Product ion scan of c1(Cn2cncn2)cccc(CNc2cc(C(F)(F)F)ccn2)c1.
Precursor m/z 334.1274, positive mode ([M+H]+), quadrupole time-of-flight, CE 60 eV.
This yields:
strong (>30%): 146.022 [C6H3F3N+]
medium (5-30%): 249.064 [C13H8F3N2+] 77.039 [C6H5+] 103.054 [C8H7+] 91.055 [C7H7+] 126.016 [C6H2F2N+] 263.080 [C14H10F3N2+] 264.087 [C14H11F3N2+] 173.033 [C7H4F3N2+]
weak (<5%): 118.066 [C8H8N+] 199.049 248.069 [C14H9F3N+]
Collision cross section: 169.9
